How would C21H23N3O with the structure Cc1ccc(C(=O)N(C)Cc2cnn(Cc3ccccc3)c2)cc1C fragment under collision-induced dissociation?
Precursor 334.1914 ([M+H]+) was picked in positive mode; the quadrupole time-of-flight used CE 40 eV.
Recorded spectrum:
strong (>30%): 91.0543
medium (5-30%): 133.0653 171.0920
weak (<5%): 105.0701
